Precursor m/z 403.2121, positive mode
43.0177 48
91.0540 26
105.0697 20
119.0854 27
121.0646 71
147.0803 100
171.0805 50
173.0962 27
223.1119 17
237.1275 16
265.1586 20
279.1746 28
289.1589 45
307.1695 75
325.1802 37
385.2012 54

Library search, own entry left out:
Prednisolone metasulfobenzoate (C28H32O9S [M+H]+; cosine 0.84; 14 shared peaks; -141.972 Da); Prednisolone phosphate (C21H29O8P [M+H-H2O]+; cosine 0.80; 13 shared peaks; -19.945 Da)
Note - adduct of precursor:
[M+H]+
Candidate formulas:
C23H30O6 (+1.5 ppm), C17H23FN10O (+2.0 ppm), C16H33ClF2N4OS (+4.1 ppm), C18H30F4O5 (+4.7 ppm); 50 CHNOPSFCl formulas within 5 ppm
Give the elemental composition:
C23H30O6
So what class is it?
Pregnane steroids
Biosynthetic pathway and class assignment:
Terpenoids / Steroids
Please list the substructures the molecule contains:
ester; ketone; alcohol; steroid-type tetracycle
What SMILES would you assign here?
CC(=O)OCC(=O)C1(O)CCC2C3CCC4=CC(=O)C=CC4(C)C3C(O)CC21C
Name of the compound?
prednisolone acetate
Which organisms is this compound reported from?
Rehmannia glutinosa
Which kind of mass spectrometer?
Orbitrap ID-X
Collision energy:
stepped or merged NCE 15/20/60
